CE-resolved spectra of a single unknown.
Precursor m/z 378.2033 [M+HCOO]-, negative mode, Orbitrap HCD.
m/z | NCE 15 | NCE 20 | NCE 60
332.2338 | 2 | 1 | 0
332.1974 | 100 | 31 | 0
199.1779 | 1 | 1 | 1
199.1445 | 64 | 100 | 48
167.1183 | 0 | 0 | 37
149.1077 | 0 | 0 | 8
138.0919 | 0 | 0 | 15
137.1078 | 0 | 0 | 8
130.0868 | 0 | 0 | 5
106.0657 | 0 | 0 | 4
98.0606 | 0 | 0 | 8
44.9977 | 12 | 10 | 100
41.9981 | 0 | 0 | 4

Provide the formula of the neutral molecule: C18H27N3O3. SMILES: N(C(=O)C1CCCN(C(=O)Nc2cccc(C)c2)C1)C(C)COC.
